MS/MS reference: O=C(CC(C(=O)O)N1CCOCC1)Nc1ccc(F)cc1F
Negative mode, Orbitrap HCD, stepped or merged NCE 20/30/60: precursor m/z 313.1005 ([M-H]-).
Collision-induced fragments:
- medium: 313.0995	206.0249	134.0404	184.0605	182.0413	128.0311	142.0290	71.0132
- large: 226.0311	162.0352	136.0197
